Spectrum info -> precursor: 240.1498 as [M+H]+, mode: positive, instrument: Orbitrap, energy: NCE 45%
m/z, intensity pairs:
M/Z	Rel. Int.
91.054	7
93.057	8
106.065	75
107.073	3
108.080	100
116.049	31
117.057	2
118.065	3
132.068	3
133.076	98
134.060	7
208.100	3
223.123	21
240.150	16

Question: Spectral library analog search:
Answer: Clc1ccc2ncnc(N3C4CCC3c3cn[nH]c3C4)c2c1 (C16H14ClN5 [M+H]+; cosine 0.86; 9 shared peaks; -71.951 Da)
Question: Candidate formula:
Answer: C15H17N3
Question: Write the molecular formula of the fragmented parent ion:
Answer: C15H18N3+
Question: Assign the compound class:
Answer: Toluenes
Question: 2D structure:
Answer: Cc1ccccc1N=C(N)Nc1ccccc1C
Question: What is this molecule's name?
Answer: 1,3-Di-o-tolylguanidine
